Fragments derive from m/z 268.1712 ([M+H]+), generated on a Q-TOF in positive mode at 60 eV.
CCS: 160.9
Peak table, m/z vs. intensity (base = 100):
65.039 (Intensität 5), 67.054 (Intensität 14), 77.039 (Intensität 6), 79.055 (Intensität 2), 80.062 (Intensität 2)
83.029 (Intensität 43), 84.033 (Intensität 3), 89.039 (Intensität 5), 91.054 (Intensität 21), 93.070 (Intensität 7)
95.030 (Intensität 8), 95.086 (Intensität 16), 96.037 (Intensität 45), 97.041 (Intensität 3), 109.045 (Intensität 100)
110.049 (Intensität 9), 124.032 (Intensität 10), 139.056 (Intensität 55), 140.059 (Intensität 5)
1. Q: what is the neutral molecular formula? C15H22FNO2
2. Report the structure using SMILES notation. COc1ccc(F)c(CNC2(CCO)CCCC2)c1
